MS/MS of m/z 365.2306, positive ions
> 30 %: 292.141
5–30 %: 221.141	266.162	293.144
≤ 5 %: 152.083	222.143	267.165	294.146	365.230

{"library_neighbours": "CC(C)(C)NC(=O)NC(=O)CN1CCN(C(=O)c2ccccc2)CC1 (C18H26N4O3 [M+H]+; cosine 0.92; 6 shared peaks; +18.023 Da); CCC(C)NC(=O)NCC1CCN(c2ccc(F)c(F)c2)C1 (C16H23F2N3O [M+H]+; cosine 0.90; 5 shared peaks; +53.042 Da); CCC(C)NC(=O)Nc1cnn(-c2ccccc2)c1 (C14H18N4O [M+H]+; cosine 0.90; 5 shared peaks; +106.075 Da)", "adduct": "[M+H]+", "neutral_mass": "364.2223", "candidate_formulas": "C19H31F3O3 (+2.2 ppm), C17H28N6O3 (+2.8 ppm), C21H32O5 (-4.5 ppm), C12H29ClN10O (+5.2 ppm); 31 CHNOPSFCl formulas within 10 ppm", "formula": "C17H28N6O3", "precursor_ion": "C17H29N6O3+", "fragments": "292.141 C13H18N5O3+, 266.162 C12H20N5O2+, 221.141 C11H17N4O+", "smiles": "COc1ccnc(N2CCN(C(C)C(=O)NC(=O)NC(C)(C)C)CC2)n1", "instrument": "Bruker timsTOF Pro 2", "collision_energy": "20 eV", "ccs": "189.2"}
